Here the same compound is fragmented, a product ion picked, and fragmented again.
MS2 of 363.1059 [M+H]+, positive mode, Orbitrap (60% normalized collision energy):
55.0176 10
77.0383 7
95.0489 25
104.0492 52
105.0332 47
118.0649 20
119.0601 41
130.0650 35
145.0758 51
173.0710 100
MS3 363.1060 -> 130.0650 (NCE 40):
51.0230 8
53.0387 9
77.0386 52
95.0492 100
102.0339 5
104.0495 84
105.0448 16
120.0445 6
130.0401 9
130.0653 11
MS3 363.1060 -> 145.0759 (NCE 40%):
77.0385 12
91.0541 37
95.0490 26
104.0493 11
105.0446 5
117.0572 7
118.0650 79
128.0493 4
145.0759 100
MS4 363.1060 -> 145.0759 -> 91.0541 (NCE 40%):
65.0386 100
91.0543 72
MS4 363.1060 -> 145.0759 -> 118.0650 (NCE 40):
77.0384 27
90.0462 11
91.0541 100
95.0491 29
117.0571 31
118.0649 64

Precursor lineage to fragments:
C17H14F3N4O2+ -(C8H5F3N2O2)-> C9H9N2+ -(C2H2N2)-> C7H7+
C17H14F3N4O2+ -(C8H5F3N2O2)-> C9H9N2+ -(CHN)-> C8H8N+
Formula	C17H13F3N4O2
Smiles	O=C(NCCc1nnc(-c2ccccc2)o1)c1ccnc(C(F)(F)F)c1
